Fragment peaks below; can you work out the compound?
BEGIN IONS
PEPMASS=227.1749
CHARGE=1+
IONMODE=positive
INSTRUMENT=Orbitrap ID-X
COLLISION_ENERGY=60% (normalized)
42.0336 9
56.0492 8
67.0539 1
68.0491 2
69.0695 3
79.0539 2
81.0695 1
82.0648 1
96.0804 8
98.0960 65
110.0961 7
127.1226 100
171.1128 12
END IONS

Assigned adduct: [M+H]+. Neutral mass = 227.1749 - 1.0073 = 226.1676 Da.
The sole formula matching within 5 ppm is C12H22N2O2, at -2.2 ppm with RDBE 3.
Working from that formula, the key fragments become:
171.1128 C8H15N2O2+, loss of butene (C4H8)
127.1226 C7H15N2+, loss of C5H8O2 (Boc group as isobutene + CO2)
98.0960 C6H12N+, loss of C6H11NO2
56.0492 C3H6N+, loss of C9H17NO2
42.0336 C2H4N+, loss of C10H19NO2
Bond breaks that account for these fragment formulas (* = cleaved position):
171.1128 *OC(=O)N1CC2(CCNCC2)C1
127.1226 *N1CC2(CCNCC2)C1
Structure: CC(C)(C)OC(=O)N1CC2(CCNCC2)C1 (C12H22N2O2).
